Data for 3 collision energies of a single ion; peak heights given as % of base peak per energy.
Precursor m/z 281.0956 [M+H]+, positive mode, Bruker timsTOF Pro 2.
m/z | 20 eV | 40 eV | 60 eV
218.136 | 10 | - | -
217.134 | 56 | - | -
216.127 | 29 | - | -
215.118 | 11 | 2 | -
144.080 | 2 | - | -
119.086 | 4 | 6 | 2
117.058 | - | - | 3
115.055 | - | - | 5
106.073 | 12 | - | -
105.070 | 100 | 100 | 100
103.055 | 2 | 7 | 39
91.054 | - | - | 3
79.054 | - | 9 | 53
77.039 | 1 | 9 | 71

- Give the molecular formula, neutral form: C13H16N2O3S
- Inferred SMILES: CCc1nnc(CS(=O)(=O)Cc2cccc(C)c2)o1
